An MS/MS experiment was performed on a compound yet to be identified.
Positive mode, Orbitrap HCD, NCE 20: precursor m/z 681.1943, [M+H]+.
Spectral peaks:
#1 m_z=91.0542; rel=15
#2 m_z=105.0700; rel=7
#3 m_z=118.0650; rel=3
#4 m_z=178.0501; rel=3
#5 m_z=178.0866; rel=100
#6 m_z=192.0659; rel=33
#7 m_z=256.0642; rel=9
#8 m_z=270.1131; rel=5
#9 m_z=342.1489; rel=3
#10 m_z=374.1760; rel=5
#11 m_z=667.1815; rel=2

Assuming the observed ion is [M+H]+, M is 681.1943 - 1.0073 = 680.1870 Da.
At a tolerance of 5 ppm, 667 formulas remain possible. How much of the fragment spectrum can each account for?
C26H30ClFN10O9 +0.1 ppm, 99%
C40H26F2N4O5 -0.2 ppm, 99%
C38H28F4N4O2S +0.2 ppm, 99%
C34H36N2O9S2 +1.2 ppm, 99%
C34H36N2O9S2 or C40H26F2N4O5? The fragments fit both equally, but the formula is C34H36N2O9S2 (+1.2 ppm, RDBE 18).
Assign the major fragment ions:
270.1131 C16H16NO3+, loss of C18H21NO6S2
256.0642 C11H14NO4S+, loss of C23H23NO5S
178.0866 C10H12NO2+, loss of C24H25NO7S2
105.0700 C8H9+, loss of C26H28N2O9S2
91.0542 C7H7+, loss of C27H30N2O9S2; benzyl/tropylium
Taken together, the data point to PTP1B-IN-2 (C34H36N2O9S2; COC(=O)CN(c1ccc(CN(c2ccc(OCc3ccc(C)cc3)c(C(=O)OC)c2)S(=O)(=O)Cc2ccccc2)cc1)S(C)(=O)=O).
